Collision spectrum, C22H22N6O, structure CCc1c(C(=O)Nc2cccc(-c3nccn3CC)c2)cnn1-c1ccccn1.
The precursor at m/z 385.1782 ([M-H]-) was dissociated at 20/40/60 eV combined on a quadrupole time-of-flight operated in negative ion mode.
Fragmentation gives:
high [>30%]: [186.105 [C11H12N3-] / 385.181 [C22H21N6O-] / 93.046 [C5H5N2-]]
mid [5-30%]: [198.069 [C11H8N3O-] / 95.062 [C5H7N2-] / 172.088 [C10H10N3-] / 158.074 [C9H8N3-]]
